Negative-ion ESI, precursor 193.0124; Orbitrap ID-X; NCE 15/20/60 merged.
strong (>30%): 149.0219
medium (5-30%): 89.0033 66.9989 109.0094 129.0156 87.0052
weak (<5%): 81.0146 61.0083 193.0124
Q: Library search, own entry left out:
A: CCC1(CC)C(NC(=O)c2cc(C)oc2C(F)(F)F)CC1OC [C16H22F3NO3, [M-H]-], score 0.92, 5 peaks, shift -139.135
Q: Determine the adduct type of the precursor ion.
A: [M-H]-
Q: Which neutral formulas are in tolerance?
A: C10H7FOS (-2.5 ppm), C7H5F3O3 (+3.1 ppm), C13H6S (+3.4 ppm)
Q: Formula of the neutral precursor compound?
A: C7H5F3O3
Q: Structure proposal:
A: o1c(C)cc(C(=O)O)c1C(F)(F)F
